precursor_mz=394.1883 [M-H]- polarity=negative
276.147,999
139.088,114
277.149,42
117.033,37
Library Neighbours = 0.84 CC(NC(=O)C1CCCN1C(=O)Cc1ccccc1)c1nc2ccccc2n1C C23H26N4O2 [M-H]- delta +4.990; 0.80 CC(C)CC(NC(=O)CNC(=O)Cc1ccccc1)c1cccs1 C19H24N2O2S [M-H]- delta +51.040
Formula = C21H25N5O3
Fragments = 276.147 C13H18N5O2-; 139.088 C7H11N2O-; 117.033 C8H5O-
Smiles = Cn1cc(N2CCC(NC(=O)C3CCCN3C(=O)Cc3ccccc3)C2=O)cn1
Name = N-[1-(1-methyl-1H-pyrazol-4-yl)-2-oxopyrrolidin-3-yl]-1-(2-phenylacetyl)pyrrolidine-2-carboxamide
Instrument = Bruker timsTOF Pro 2
Collision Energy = 20/40/60 eV combined
Ccs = 200.9
